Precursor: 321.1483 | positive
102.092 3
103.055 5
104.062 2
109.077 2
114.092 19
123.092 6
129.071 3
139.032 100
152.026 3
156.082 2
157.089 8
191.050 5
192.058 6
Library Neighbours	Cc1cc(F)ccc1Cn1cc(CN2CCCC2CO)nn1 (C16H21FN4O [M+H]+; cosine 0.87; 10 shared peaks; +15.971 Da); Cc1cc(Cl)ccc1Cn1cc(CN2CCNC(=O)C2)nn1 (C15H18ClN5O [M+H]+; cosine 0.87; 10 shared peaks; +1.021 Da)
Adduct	[M+H]+
Candidate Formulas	C16H21ClN4O (+2.0 ppm), C13H21FN2O6 (+8.3 ppm), C13H25ClN4OS (-8.5 ppm), C17H24N2S2 (+9.2 ppm); 44 CHNOPSFCl formulas within 10 ppm
Formula	C16H21ClN4O
Fragments	139.032 C8H8Cl+; 114.092 C6H12NO+; 103.055 C8H7+
Smiles	Cc1cc(Cl)ccc1Cn1cc(CN2CCCC2CO)nn1
Instrument	Bruker timsTOF Pro 2
Collision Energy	40 eV
Ccs	182.0
